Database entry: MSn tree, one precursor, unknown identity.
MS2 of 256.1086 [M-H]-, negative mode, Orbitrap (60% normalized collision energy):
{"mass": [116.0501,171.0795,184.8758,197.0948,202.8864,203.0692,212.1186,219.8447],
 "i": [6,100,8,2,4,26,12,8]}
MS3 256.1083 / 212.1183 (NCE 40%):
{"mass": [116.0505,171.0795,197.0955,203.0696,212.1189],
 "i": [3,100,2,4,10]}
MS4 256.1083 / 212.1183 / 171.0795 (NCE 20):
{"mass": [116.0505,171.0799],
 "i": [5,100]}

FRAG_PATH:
C14H14N3O2-, minus CO2 gives C13H14N3-, minus C3H5 gives C10H9N3-
1. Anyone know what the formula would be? C14H15N3O2
2. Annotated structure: Cc1cccc(-c2nnc3n2CC(C(=O)O)CC3)c1
